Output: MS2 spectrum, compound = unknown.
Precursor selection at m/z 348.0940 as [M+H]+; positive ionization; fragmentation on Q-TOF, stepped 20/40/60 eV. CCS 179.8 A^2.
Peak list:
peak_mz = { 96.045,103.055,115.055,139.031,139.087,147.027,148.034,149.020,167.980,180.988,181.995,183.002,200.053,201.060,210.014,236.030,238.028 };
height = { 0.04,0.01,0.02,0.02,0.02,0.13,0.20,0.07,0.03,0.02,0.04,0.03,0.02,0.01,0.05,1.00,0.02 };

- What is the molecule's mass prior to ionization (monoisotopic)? 347.0859
- Fragmentation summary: 236.030 C12H11ClNS+; 210.014 C10H9ClNS+; 96.045 C5H6NO+
- Peak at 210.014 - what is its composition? C10H9ClNS+
- Neutral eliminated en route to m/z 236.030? C5H8N2O
- Give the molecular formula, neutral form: C17H18ClN3OS
- SMILES: Cc1cnc(CNC(C)c2nc(-c3ccc(Cl)cc3)c(C)s2)o1
- What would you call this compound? {1-[4-(4-chlorophenyl)-5-methyl-1,3-thiazol-2-yl]ethyl}[(5-methyl-1,3-oxazol-2-yl)methyl]amine
